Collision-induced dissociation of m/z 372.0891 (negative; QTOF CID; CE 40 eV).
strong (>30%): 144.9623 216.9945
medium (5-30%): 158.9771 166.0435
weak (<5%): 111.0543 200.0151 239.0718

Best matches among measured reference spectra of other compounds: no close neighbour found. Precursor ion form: [M-H]-. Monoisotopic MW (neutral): 373.0960. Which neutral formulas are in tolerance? C16H21Cl2N3O3 (+1.0 ppm), C11H19F3N5O2PS (+3.9 ppm), C13H18F3NO8 (-5.6 ppm), C12H21F2N3O4S2 (+6.0 ppm), C12H16F5N5OS (-8.6 ppm); 121 CHNOPSFCl formulas within 10 ppm. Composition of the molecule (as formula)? C16H21Cl2N3O3. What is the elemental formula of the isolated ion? C16H20Cl2N3O3-. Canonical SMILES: CN1CC(NC(=O)N(CCCO)Cc2ccc(Cl)c(Cl)c2)CC1=O.
